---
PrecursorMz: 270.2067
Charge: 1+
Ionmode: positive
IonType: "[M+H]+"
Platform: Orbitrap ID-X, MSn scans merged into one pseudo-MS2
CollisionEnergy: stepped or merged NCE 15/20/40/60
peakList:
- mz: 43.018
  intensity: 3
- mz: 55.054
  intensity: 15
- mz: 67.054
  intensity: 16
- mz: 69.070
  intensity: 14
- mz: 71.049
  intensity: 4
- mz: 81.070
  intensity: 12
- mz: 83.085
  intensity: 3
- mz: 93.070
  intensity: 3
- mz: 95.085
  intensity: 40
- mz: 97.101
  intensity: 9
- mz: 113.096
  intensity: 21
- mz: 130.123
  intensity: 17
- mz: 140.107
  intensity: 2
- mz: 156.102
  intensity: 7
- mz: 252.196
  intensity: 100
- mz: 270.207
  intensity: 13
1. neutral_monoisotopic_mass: 269.1991
2. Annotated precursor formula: C15H28NO3+
3. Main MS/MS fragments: 252.196 C15H26NO2+; 130.123 C7H16NO+; 113.096 C7H13O+; 95.085 C7H11+; 67.054 C5H7+
4. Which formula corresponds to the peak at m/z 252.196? C15H26NO2+
5. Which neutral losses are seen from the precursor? H2O (water) to 252.196
6. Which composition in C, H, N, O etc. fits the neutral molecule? C15H27NO3
7. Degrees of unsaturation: 3
8. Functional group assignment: amide; alcohol
9. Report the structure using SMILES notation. CC(NC(=O)CC1(O)CCCCC1)C1CCOCC1
